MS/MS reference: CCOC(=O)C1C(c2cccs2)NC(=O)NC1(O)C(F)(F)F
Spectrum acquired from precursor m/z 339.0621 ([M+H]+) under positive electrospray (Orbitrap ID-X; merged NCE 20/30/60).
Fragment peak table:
112.0211 612 C5H6NS+
137.0052 350 C7H5OS+
138.0004 797 C6H4NOS+
188.9978 408 C8H4F3S+
204.0089 290 C8H5F3NS+
232.0038 999 C9H5F3NOS+
278.0456 825 C11H11F3NO2S+
321.0512 601 C12H12F3N2O3S+
